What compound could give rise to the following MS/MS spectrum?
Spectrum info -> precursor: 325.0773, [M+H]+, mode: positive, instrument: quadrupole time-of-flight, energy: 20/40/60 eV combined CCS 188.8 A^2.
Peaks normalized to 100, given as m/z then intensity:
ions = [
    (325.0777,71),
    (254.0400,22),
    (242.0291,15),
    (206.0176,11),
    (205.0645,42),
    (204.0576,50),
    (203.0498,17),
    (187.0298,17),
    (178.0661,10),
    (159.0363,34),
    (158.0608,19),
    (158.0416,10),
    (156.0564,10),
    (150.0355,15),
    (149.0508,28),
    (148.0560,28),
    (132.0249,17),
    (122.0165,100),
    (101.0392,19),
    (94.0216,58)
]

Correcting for [M+H]+, the parent compound comes out at 325.0773 - 1.0073 = 324.0700 Da.
Of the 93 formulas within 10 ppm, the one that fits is C13H13FN4O3S (+2.4 ppm, RDBE 9).
Fragments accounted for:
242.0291 C10H9FNO3S+, loss of C3H5N3
204.0576 C10H7FN3O+, loss of C3H7NO2S
94.0216 C6H3F+, loss of C7H11N4O3S
Cleavage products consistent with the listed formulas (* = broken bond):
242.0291 *C(=O)c1ccc(F)c(S(=O)(=O)NC2CC2)c1
204.0576 *c1cc(C(=O)Nc2cn[nH]c2)ccc1F
94.0216 *c1ccc(F)c(*)c1
Formula C13H13FN4O3S - structure O=C(Nc1cn[nH]c1)c1ccc(F)c(S(=O)(=O)NC2CC2)c1.
